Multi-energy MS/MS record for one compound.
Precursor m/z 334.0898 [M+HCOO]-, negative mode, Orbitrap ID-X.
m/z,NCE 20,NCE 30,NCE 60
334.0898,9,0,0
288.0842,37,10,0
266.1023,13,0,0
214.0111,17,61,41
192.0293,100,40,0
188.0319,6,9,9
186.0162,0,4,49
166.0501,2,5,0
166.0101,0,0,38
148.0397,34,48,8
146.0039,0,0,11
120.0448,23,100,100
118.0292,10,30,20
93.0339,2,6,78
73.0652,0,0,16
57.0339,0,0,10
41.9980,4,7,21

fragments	288.0842 C13H13F3NO3-; 166.0101 C8H2F2NO-; 148.0397 C8H6NO2-; 146.0039 C8HFNO-; 120.0448 C7H6NO-; 118.0292 C7H4NO-; 73.0652 C4H9O-; 41.9980 CNO-
formula	C13H14F3NO3
smiles	CC(C)(C)OC(=O)Nc1cc(C=O)cc(C(F)(F)F)c1
